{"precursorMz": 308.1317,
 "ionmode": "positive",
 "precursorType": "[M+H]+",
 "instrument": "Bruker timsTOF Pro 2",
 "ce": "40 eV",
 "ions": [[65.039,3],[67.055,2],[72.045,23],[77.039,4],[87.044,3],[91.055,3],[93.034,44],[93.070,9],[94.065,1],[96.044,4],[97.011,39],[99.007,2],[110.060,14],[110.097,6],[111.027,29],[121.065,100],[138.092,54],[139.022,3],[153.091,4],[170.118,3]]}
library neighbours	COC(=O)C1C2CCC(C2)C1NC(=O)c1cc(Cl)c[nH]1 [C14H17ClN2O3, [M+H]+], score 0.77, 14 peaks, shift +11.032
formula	C16H21NO3S
smiles	COC(=O)C1C2CCC(C2)C1NC(=O)CCc1ccsc1
